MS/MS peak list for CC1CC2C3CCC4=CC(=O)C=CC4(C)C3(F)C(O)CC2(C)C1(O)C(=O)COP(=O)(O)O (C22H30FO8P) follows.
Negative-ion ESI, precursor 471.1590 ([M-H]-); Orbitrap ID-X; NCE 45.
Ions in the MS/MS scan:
78.9586 100
96.9692 48
138.9797 3
